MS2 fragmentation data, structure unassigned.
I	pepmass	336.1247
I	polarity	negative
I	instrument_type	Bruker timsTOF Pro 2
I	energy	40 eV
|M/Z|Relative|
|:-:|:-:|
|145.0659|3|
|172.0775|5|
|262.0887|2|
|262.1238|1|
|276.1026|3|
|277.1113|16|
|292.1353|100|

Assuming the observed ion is [M-H]-, M is 336.1247 + 1.0073 = 337.1320 Da.
Tolerance 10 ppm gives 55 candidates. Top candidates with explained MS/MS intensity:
C13H19N7O2S -0.3 ppm, 100%
C20H19NO4 +1.7 ppm, 100%
C17H20FNO5 -1.7 ppm, 100%
C10H17F2N7O4 +2.9 ppm, 100%
C15H20ClN5O2 +4.2 ppm, 100%
Rather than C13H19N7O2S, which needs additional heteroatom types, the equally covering C20H19NO4 is selected (+1.7 ppm, RDBE 12).
MS2 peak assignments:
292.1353 C19H18NO2-, loss of carbon dioxide (CO2)
277.1113 C18H15NO2-, loss of C2H3O2
276.1026 C18H14NO2-, loss of C2H4O2
172.0775 C11H10NO-, loss of C9H8O3
Fragment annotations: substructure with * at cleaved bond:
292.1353 *c1ccc(C(=O)N2Cc3ccc(OC)cc3C3(CC3)C2)cc1
277.1113 *Oc1ccc2c(c1)C1(CC1)CN(C(=O)c1ccc(*)cc1)C2
276.1026 *Oc1ccc2c(c1)C1(CC1)CN(C(=O)c1ccc(*)cc1)C2
172.0775 *Oc1ccc2c(c1)C1(CC1)CN(*)C2
Name: 4-({6'-methoxy-2',3'-dihydro-1'H-spiro[cyclopropane-1,4'-isoquinolin]-2'-yl}carbonyl)benzoic acid; Formula: C20H19NO4; SMILES: C12(CC1)CN(C(=O)c1ccc(C(=O)O)cc1)Cc1ccc(OC)cc12
